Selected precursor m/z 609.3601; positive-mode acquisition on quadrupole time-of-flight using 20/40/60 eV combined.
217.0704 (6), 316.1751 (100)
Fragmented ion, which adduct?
[2M+Na]+
Deduce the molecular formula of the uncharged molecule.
C14H23N5O2
Count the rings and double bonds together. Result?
6
Present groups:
urea; pyrrolidine
What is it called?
3,3-dimethyl-N-{[5-(oxolan-2-yl)-4H-1,2,4-triazol-3-yl]methyl}pyrrolidine-1-carboxamide
Which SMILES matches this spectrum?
CC1(C)CCN(C(=O)NCc2nnc(C3CCCO3)[nH]2)C1
